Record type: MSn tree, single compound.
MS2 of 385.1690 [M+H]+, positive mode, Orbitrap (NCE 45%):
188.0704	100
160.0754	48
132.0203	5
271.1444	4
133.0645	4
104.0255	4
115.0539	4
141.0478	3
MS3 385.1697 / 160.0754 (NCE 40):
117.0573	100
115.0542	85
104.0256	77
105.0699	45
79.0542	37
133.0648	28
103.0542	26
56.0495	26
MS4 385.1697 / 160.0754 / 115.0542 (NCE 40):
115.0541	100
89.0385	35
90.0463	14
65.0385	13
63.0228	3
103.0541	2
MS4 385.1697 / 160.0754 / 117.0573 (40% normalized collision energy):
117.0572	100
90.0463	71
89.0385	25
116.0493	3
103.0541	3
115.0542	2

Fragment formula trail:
C20H25N4O2S+, minus C10H15N3OS gives C10H10NO+, minus CH3NO gives C9H7+
C20H25N4O2S+, minus C10H15N3OS gives C10H10NO+, minus C2H3O gives C8H7N+
FORMULA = C20H24N4O2S
SMILES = c1cc(C(=O)NC2CC2)ccc1C(=O)N1CCN(c2nc(C)cs2)C(C)C1
